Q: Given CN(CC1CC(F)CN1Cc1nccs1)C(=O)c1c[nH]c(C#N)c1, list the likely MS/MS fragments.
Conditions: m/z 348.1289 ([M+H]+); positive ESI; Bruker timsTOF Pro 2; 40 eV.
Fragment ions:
strong (>30%): 220.0885 199.0705 119.0246 114.0720 98.0064 94.0656
medium (5-30%): 145.1141 96.0812
